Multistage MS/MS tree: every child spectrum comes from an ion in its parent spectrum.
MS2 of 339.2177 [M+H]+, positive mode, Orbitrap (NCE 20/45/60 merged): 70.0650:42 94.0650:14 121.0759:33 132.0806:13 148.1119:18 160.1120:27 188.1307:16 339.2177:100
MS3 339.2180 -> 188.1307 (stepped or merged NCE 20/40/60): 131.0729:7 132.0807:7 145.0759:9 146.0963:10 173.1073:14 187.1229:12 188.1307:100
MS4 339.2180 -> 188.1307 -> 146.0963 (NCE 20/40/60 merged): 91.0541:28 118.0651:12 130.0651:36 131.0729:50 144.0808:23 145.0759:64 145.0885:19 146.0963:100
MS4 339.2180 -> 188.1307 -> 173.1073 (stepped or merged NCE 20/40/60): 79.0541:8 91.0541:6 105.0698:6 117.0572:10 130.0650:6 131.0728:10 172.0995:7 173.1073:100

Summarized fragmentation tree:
C20H27N4O+ -(C8H11N2O)-> C12H16N2+ -(C2H4N)-> C10H12N+
C20H27N4O+ -(C8H11N2O)-> C12H16N2+ -(CH3)-> C11H13N2+
Q: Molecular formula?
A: C20H26N4O
Q: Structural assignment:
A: Cc1cccc(N2CCN(C(=O)C3CCc4cncn4C3)CC2)c1C
